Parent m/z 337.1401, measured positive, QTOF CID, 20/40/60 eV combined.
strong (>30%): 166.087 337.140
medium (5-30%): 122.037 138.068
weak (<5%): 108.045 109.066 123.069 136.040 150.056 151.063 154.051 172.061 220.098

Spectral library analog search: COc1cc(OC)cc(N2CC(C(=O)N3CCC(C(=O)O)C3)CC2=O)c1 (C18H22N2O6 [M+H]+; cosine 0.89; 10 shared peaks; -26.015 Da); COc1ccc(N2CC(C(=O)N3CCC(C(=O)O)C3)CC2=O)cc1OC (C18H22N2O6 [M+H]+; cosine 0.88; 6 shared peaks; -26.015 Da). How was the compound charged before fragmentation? [M+H]+. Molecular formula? C16H20N2O6. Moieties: carboxylic acid; amide; lactam; methoxy; benzene ring. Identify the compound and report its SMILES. COc1cc(OC)cc(N2CC(C(=O)NCCC(=O)O)CC2=O)c1. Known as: 3-{[1-(3,5-dimethoxyphenyl)-5-oxopyrrolidin-3-yl]formamido}propanoic acid.
